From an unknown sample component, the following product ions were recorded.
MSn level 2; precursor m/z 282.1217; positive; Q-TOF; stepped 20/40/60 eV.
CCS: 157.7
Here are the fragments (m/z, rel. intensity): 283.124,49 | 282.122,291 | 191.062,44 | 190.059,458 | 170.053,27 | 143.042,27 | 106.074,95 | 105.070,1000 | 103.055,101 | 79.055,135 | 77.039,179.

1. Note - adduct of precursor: [M+H]+
2. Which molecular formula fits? C14H14F3N3
3. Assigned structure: Cc1cc(C(F)(F)F)nc(NCc2ccccc2C)n1
4. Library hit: 4-methyl-N-[(2-methylphenyl)methyl]-6-(trifluoromethyl)pyrimidin-2-amine
